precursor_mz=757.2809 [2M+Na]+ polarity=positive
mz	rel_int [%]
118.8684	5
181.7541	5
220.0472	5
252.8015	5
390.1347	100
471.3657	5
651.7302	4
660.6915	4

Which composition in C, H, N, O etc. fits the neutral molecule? C19H21N5OS. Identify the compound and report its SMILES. c1(-c2nc(CNC(=O)N3CCCCC3c3cc[nH]n3)cs2)ccccc1. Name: N-[(2-phenyl-1,3-thiazol-4-yl)methyl]-2-(1H-pyrazol-3-yl)piperidine-1-carboxamide. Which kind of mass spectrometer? Bruker timsTOF Pro 2. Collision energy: stepped 20/40/60 eV. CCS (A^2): 242.7.
